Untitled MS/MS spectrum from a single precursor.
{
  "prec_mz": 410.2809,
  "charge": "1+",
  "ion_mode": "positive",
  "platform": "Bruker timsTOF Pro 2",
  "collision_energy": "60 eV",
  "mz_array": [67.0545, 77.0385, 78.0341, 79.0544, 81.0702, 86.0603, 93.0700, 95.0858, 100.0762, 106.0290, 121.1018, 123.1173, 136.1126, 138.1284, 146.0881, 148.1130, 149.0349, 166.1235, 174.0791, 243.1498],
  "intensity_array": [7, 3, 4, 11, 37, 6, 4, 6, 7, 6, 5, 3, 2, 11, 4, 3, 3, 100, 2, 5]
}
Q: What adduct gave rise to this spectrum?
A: [M+H]+
Q: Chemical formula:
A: C25H35N3O2
Q: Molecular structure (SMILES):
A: N1(C(=O)c2ccc(C(=O)N3CCCC3C3CCCC3)cn2)CCCC1C1CCCC1
